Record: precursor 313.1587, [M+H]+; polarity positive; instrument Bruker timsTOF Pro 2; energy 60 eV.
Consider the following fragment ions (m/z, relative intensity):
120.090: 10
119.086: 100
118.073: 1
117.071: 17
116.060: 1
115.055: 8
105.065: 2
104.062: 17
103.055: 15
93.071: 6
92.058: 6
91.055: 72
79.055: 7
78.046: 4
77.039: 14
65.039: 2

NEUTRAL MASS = 312.1508
PRECURSOR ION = C15H25N2O3S+
FRAGMENTS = 119.086 C9H11+, 117.071 C9H9+, 104.062 C8H8+, 103.055 C8H7+, 91.055 C7H7+
DIAGNOSTIC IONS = 91.055 = benzyl/tropylium; 77.039 = phenyl
FORMULA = C15H24N2O3S
RDBE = 5
GROUPS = secondary amine; sulfonamide; benzene ring; morpholine
SMILES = Cc1ccc(CNCCS(=O)(=O)N2CCOCC2)cc1C
NAME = [(3,4-dimethylphenyl)methyl][2-(morpholine-4-sulfonyl)ethyl]amine
